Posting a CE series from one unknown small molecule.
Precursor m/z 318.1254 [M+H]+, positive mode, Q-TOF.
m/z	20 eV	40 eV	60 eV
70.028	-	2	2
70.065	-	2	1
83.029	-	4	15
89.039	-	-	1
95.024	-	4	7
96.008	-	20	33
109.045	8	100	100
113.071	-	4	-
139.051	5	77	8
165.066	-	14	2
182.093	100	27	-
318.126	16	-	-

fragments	139.051 C6H7N2O2+; 109.045 C7H6F+; 96.008 C4H2NO2+
formula	C16H16FN3O3
name	2-(2-fluorophenyl)-1-[4-(1,2-oxazole-3-carbonyl)piperazin-1-yl]ethan-1-one
smiles	O=C(Cc1ccccc1F)N1CCN(C(=O)c2ccon2)CC1
